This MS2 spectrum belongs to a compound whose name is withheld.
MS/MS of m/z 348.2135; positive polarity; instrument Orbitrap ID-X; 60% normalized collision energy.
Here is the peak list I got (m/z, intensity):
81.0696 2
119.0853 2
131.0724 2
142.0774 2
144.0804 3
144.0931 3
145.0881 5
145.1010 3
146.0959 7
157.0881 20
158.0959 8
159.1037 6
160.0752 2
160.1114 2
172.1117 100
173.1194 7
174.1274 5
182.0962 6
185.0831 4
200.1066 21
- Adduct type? [M+NH4]+
- What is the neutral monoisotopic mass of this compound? 330.1804
- Lost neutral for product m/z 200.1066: C3H12N6O
- Neutral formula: C16H22N6O2
- Degrees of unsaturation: 9
- Deduced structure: COC(=O)N1CCCC(Nc2nnn(C)n2)c2cc(C)cc(C)c21
